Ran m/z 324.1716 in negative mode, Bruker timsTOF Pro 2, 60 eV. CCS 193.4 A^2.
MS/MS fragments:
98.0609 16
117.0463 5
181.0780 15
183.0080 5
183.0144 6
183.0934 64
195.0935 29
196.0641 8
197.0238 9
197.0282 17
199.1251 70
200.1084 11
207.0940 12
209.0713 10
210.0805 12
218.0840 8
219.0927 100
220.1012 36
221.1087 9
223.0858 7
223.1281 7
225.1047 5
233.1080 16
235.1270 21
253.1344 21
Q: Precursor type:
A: [M-H]-
Q: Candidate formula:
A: C19H23N3O2
Q: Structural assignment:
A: CC(=O)N1CC(C(=O)Nc2c(C(C)C)c(C)nc3ccccc23)C1
Q: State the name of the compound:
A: 1-acetyl-N-[2-methyl-3-(propan-2-yl)quinolin-4-yl]azetidine-3-carboxamide
